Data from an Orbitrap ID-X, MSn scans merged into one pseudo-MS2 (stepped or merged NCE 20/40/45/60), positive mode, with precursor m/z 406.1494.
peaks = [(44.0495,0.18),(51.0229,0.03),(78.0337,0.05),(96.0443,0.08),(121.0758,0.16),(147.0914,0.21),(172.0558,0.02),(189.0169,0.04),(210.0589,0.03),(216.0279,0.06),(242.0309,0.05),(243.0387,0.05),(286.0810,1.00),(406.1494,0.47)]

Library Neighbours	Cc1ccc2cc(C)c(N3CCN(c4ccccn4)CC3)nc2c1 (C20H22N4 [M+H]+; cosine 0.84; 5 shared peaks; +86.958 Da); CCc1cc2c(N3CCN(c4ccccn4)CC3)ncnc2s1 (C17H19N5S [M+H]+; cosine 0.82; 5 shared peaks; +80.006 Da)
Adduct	[M+H]+
Formula	C22H20FN5S
Precursor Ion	C22H21FN5S+
Groups	benzene ring; pyridine; piperazine; thiophene; pyrimidine; aryl fluoride
Smiles	Cc1sc2ncnc(N3CCN(c4ccccn4)CC3)c2c1-c1ccc(F)cc1
Name	1-[5-(4-fluorophenyl)-6-methylthieno[2,3-d]pyrimidin-4-yl]-4-(pyridin-2-yl)piperazine
